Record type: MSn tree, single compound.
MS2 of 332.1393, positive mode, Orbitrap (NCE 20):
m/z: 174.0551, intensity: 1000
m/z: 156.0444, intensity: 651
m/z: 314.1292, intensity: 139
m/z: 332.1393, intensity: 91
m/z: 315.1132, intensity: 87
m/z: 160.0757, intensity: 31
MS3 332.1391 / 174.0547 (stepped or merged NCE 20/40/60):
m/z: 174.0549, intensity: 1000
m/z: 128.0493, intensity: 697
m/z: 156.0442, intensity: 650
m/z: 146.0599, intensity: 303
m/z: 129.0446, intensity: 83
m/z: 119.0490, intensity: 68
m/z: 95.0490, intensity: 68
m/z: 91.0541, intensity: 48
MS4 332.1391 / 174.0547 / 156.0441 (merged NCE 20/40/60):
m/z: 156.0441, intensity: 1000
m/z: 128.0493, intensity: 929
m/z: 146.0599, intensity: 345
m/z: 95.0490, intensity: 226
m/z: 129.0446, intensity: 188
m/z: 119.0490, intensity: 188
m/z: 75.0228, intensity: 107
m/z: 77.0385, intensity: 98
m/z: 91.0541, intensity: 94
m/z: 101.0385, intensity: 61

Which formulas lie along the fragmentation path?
C20H18N3O2+, minus C10H10N2 gives C10H8NO2+, minus H2O gives C10H6NO+
{"adduct": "[M+H]+", "formula": "C20H17N3O2", "name": "1-(quinoline-8-carbonyl)-1,2,3,4-tetrahydroquinoline-5-carboxamide", "smiles": "NC(=O)c1cccc2c1CCCN2C(=O)c1cccc2cccnc12"}
